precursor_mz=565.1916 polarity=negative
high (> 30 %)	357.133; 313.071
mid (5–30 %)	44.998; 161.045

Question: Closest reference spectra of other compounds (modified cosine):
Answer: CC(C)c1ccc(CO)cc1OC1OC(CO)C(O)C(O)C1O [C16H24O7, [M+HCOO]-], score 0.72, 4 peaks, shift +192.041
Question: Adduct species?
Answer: [M+HCOO]-
Question: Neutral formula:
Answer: C26H32O11
Question: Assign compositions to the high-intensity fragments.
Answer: 357.133 C20H21O6-; 161.045 C6H9O5-; 44.998 CHO2-
Question: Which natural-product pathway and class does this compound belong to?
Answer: Shikimates and Phenylpropanoids; Lignans
Question: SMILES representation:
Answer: c1cc(OC2OC(CO)C(O)C(O)C2O)c(OC)cc1C1OCC2C(c3ccc(O)c(OC)c3)OCC12
Question: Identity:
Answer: Epipinoresinol-4'-O-|A-D-glucoside
Question: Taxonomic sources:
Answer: Cistanche tubulosa, Cistanche phelypaea, Balanophora japonica, Valeriana officinalis and others
Question: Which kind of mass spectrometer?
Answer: Orbitrap ID-X
Question: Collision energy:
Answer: NCE 20
